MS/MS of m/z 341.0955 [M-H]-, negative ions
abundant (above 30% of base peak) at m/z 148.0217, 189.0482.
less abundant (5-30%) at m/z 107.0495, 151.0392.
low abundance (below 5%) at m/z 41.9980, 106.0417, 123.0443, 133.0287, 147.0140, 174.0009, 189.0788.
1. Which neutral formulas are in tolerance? C18H21ClF2S (+2.1 ppm), C18H18N2O3S (-3.0 ppm), C8H19ClF4N6S (+3.3 ppm), C16H12F2N6O (-3.8 ppm); 45 CHNOPSFCl formulas within 5 ppm
2. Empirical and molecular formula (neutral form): C18H18N2O3S
3. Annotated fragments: 189.0482 C10H9N2S-, 151.0392 C8H7O3-, 107.0495 C7H7O-
4. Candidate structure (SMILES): Cc1nc(-c2ccc(NC(=O)C3CC=CCC3C(=O)O)cc2)cs1
5. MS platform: Orbitrap ID-X
6. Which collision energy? NCE 60%
